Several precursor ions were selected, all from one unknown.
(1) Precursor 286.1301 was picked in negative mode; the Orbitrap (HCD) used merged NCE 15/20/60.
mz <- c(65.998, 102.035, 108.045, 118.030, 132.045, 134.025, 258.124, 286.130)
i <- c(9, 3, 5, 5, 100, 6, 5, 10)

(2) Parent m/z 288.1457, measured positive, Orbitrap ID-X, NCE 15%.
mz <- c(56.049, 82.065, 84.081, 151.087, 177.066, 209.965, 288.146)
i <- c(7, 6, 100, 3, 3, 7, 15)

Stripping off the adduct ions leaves 287.1374 from 286.1301 as [M-H]-; 287.1384 from 288.1457 as [M+H]+.
Chemical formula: C14H17N5O2
Dominant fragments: from the [M-H]- precursor, 258.124 C14H16N3O2-; 134.025 C7H4NO2-; 118.030 C7H4NO-; 108.045 C6H6NO-; 102.035 C7H4N-
SMILES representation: O=C(Nc1ccccc1O)c1cn(C2CCNCC2)nn1
